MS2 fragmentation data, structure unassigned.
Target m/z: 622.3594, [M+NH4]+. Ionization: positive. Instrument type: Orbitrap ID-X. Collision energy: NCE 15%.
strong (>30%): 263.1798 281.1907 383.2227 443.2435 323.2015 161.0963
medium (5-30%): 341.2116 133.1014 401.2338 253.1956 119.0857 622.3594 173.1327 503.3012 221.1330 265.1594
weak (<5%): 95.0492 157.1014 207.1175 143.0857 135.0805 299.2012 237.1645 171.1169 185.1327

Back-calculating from [M+NH4]+, 622.3594 - 18.0338 yields a neutral mass of 604.3256 Da.
With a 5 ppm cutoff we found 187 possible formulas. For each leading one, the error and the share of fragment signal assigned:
C34H52O5S2 -0.1 ppm, 100%
C29H45ClN8O4 +0.6 ppm, 98%
C34H44N4O6 -0.8 ppm, 99%
C28H45N8O5P +0.9 ppm, 98%
C33H48O10 +1.4 ppm, 100%
Tied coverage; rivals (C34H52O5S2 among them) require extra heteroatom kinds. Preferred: C33H48O10, +1.4 ppm, RDBE 10.
Peak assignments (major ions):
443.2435 C26H35O6+, loss of C7H17NO4
401.2338 C24H33O5+, loss of C9H19NO5
383.2227 C24H31O4+, loss of C9H21NO6
341.2116 C22H29O3+, loss of C11H23NO7
323.2015 C22H27O2+, loss of C11H25NO8
161.0963 C11H13O+, loss of C22H39NO9
133.1014 C10H13+, loss of C23H39NO10
Answer: C33H48O10, CC(CC)C(=O)OC1CC(C)=C2C(OC(C)=O)C(OC(C)=O)C3(C)CCC(OC(C)=O)C(=C)C3C(OC(C)=O)C1C2(C)C
Assign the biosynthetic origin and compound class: Terpenoids > Diterpenoids > Taxane diterpenoids
Known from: Taxus wallichiana
